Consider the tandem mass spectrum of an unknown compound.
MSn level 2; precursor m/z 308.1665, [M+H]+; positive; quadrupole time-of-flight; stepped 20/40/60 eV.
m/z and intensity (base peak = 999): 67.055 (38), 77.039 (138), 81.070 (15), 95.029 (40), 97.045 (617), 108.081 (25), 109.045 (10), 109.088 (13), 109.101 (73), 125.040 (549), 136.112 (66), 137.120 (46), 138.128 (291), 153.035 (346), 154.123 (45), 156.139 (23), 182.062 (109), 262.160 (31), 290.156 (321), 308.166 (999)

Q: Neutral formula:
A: C17H22FNO3
Q: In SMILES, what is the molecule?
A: O=C(O)C(c1ccc(F)cc1)N1CCC2(O)CCCCC2C1
Q: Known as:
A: rac-2-[(4aR,8aR)-4a-hydroxy-decahydroisoquinolin-2-yl]-2-(4-fluorophenyl)acetic acid
